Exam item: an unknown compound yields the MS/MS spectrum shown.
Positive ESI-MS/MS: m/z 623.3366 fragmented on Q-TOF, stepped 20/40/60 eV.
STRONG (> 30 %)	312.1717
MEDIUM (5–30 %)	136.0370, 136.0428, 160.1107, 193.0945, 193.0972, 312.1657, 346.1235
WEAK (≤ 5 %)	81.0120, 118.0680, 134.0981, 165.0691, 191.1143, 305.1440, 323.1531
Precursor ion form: [2M+H]+. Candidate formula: C18H21N3O2. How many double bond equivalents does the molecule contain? 10. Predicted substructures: amide, aniline nitrogen, benzene ring, pyridine. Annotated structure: Cc1cc(=O)[nH]cc1C(=O)N1Cc2ccccc2N(C)CC1C. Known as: 5-(1,3-dimethyl-2,3,4,5-tetrahydro-1H-1,4-benzodiazepine-4-carbonyl)-4-methyl-1,2-dihydropyridin-2-one.
